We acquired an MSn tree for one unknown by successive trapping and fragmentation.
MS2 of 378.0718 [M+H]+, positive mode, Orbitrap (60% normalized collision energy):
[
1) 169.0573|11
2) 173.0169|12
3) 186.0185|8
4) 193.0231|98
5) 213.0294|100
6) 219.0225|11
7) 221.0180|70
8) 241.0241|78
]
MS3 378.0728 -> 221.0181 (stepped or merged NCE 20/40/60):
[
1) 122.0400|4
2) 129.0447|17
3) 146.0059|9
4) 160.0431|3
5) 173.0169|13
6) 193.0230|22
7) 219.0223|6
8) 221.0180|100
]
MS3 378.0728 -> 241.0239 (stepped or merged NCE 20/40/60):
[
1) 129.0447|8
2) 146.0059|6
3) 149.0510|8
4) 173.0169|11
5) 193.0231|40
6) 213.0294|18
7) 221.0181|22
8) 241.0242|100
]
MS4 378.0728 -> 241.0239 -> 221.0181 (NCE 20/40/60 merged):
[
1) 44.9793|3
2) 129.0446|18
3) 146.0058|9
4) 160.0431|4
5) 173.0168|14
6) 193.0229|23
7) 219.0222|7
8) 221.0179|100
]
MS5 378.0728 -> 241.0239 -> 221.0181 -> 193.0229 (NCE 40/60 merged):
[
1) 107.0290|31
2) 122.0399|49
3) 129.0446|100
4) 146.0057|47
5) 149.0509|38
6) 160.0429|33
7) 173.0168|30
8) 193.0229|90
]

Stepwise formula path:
C17H14F2N3O3S+ -(C7H8FNO2)-> C10H6FN2OS+
C17H14F2N3O3S+ -(C7H7NO2)-> C10H7F2N2OS+ -(FH)-> C10H6FN2OS+ -(CO)-> C9H6FN2S+
Q: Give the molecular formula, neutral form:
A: C17H13F2N3O3S
Q: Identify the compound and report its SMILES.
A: Cc1cc(C(F)F)nc2sc(C(=O)Nc3ccc4c(c3)OCO4)c(N)c12
